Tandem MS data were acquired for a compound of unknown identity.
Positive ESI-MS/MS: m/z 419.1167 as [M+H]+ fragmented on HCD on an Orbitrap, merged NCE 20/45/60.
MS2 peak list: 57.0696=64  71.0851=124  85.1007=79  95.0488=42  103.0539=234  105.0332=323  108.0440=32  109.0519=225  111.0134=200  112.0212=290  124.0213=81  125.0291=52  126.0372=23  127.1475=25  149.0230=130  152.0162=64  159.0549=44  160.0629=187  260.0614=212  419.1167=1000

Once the [M+H]+ adduct is accounted for, M = 419.1167 - 1.0073 = 418.1094 Da.
formula_candidates=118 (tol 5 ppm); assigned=C22H18N4O3S; error=-1.3 ppm; rdbe=16
Annotated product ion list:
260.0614 C13H12N2O2S+, loss of C9H7N2O
160.0629 C9H8N2O+, loss of C13H11N2O2S
112.0212 C5H6NS+, loss of C17H13N3O3
111.0134 C5H5NS+, loss of C17H14N3O3
105.0332 C7H5O+, loss of C15H14N4O2S
Q: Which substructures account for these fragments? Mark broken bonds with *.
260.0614 *Oc1ccc(NC(=O)CSc2ccncc2)cc1
160.0629 *Cc1nnc(-c2ccccc2)o1
112.0212 *Sc1ccncc1
111.0134 *Sc1ccncc1
Taken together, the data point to N-{4-[(5-PHENYL-1,3,4-OXADIAZOL-2-YL)METHOXY]PHENYL}-2-(PYRIDIN-4-YLSULFANYL)ACETAMIDE (C22H18N4O3S; O=C(CSc1ccncc1)Nc1ccc(OCc2nnc(-c3ccccc3)o2)cc1).
